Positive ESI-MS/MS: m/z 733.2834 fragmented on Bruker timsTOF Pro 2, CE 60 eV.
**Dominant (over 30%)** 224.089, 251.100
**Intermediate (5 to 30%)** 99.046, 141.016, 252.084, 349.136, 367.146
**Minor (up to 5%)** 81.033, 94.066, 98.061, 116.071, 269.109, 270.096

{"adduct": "[2M+H]+", "formula": "C18H20F2N2O4", "fragments": "367.146 C18H21F2N2O4+, 252.084 C13H12F2NO2+, 116.071 C5H10NO2+, 99.046 C5H7O2+", "groups": "carboxylic acid; amide; benzene ring; piperidine; aryl fluoride", "smiles": "O=C(NCC1(C(=O)O)CC1)C1CCN(C(=O)c2ccc(F)cc2F)CC1"}
